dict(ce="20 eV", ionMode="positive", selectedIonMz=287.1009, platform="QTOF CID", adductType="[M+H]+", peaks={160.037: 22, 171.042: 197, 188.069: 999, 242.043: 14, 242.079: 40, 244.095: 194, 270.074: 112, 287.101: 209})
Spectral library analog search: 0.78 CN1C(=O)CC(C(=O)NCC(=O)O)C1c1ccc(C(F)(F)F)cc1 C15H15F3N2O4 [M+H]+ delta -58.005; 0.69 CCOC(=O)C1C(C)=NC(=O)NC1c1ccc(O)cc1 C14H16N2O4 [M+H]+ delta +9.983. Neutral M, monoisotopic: 286.0929. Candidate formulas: C13H13F3N2O2 (+2.5 ppm), C10H15ClN6O2 (-3.1 ppm), C8H14ClF3N6 (+5.5 ppm); 37 CHNOPSFCl formulas within 10 ppm. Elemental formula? C13H13F3N2O2. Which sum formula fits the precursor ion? C13H14F3N2O2+. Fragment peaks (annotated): 244.095 C12H13F3NO+; 188.069 C9H9F3N+; 171.042 C9H6F3+. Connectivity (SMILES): CCN1C(=O)CC(C(N)=O)C1c1cc(F)c(F)c(F)c1.
